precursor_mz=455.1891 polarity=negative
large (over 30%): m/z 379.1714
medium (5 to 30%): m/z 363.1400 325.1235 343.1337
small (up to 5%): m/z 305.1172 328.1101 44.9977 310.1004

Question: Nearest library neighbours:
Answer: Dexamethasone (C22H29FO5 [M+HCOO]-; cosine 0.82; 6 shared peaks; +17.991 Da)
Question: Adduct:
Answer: [M+HCOO]-
Question: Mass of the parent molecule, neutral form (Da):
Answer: 410.1905
Question: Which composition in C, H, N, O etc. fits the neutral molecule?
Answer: C22H28F2O5
Question: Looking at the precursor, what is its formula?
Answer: C23H29F2O7-
Question: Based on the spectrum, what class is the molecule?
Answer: Lipids and lipid-like molecules > Steroids and steroid derivatives > Hydroxysteroids
Question: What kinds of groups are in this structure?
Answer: ketone, alcohol, steroid-type tetracycle
Question: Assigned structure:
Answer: CC1CC2C3CC(F)C4=CC(=O)C=CC4(C)C3(F)C(O)CC2(C)C1(O)C(=O)CO
Question: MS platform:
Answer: Orbitrap ID-X
Question: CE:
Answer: NCE 30
